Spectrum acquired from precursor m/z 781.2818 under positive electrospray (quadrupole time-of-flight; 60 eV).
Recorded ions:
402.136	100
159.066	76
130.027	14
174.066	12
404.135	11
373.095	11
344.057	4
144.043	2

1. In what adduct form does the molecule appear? [2M+Na]+
2. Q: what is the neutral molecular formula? C19H25NO5S
3. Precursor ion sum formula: C38H50N2NaO10S2+
4. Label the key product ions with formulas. 402.136 C19H25NNaO5S+, 344.057 C15H15NNaO5S+, 174.066 C9H11NaO2+, 130.027 C6H5NNaO+
5. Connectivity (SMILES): CCOc1cc(S(=O)(=O)Nc2ccccc2OCC)c(OCC)cc1C
